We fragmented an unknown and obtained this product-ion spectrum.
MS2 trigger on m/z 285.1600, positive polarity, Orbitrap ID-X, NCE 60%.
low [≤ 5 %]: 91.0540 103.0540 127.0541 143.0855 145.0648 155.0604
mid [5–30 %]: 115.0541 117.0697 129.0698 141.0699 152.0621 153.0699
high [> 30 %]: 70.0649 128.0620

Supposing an [M+H]+ ion, M works out to 285.1600 - 1.0073 = 284.1527 Da.
Of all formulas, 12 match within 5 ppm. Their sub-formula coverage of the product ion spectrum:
C17H20N2O2 +0.9 ppm, 100%
C10H20N8S -1.5 ppm, 77%
C7H18F2N8O2 +2.3 ppm, 70%
Flag: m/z 153.0699 has no C10H20N8S-derived formula; C17H20N2O2 gives C12H9+.
Since C17H20N2O2 explains more fragment intensity than any rival, it was chosen (+0.9 ppm, RDBE 9).
What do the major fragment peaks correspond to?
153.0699 C12H9+, loss of C5H12N2O2
152.0621 C12H8+, loss of C5H13N2O2
129.0698 C10H9+, loss of C7H12N2O2
128.0620 C10H8+, loss of C7H13N2O2
70.0649 C4H8N+, loss of C13H13NO2; pyrrolinium (proline/pyrrolidine immonium)
Bond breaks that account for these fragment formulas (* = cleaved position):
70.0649 *C1CCCN1
Pretty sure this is C#CCOC1Cc2ccccc2C1NC(=O)C1CCCN1 - formula checks out as C17H20N2O2.
